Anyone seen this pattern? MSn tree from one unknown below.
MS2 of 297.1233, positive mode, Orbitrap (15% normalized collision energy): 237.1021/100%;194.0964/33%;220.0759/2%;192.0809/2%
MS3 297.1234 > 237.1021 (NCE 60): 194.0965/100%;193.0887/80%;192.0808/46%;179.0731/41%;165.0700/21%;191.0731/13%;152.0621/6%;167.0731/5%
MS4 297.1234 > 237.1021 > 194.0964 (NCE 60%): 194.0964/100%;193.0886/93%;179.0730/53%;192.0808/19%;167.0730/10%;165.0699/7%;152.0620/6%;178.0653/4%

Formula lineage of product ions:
C17H17N2O3+ -(C2H4O2)-> C15H13N2O+ -(CHNO)-> C14H12N+
- Which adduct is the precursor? [M+H]+
- Which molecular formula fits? C17H16N2O3
- Substance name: Eslicarbazepine acetate
- Molecular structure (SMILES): c1ccc2c(c1)CC(OC(C)=O)c1ccccc1N2C(N)=O
